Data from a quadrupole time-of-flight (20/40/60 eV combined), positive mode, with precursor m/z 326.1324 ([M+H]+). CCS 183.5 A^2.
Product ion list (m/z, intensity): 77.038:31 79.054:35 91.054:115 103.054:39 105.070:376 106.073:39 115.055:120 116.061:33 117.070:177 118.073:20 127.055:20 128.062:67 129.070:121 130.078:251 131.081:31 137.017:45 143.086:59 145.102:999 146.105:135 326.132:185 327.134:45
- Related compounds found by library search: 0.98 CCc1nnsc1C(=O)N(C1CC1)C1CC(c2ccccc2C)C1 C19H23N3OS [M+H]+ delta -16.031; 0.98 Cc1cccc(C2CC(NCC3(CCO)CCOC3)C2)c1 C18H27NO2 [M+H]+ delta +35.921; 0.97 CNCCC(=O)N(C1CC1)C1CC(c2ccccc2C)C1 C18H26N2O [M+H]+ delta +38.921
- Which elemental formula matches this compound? C18H19N3OS
- Annotate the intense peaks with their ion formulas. 145.102 C11H13+, 130.078 C10H10+, 105.070 C8H9+
- Indicative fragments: 91.054 = benzyl/tropylium
- How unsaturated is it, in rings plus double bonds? 11
- Give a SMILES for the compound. Cc1ccccc1C(NC(=O)Cc1cn2ccsc2n1)C1CC1
